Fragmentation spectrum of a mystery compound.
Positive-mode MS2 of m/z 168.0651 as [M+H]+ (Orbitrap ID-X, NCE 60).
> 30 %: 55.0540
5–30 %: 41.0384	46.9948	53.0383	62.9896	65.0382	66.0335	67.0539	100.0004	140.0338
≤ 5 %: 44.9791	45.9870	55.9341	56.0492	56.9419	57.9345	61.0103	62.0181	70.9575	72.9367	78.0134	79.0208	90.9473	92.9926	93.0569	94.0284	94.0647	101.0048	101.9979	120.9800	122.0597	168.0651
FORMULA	C8H9NO3
SMILES	O=C(O)c1coc(C2CCC2)n1
